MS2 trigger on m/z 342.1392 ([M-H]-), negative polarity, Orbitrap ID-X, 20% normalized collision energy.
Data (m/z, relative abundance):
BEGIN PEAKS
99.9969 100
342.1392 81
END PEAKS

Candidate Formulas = C17H21N5OS (-0.6 ppm), C15H23FN3O3P (+1.1 ppm), C12H24F2N3O4P (-2.3 ppm), C12H25NO10 (-4.0 ppm), C18H22N3O2P (+4.4 ppm); 23 CHNOPSFCl formulas within 5 ppm
Formula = C17H21N5OS
Rdbe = 10
Groups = tertiary amine, benzene ring, piperazine, thiazole
Smiles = c1(O)c(C(c2ccccc2)N2CCN(CC)CC2)sc2ncnn12
